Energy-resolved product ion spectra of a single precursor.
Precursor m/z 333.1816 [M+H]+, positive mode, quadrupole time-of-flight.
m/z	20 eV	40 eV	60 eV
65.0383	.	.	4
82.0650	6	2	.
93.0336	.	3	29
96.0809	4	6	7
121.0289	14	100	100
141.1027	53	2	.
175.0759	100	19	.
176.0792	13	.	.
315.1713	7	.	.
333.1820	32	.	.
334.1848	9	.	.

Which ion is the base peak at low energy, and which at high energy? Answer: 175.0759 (C11H11O2+) and 121.0289 (C7H5O2+), respectively.
Q: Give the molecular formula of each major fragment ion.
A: 175.0759 C11H11O2+; 141.1027 C7H13N2O+; 121.0289 C7H5O2+; 93.0336 C6H5O+
Q: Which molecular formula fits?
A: C18H24N2O4
Q: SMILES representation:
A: C1CN(C(=O)c2ccc(OC3CCC3)cc2)CC(O)(CC(N)=O)C1
